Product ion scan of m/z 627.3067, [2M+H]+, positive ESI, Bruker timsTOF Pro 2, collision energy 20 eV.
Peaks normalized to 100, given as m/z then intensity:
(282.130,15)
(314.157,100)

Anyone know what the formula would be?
C16H21F2NO3
SMILES:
C1(C)(OC)CCCN(C(=O)c2cccc(OC(F)F)c2)CC1
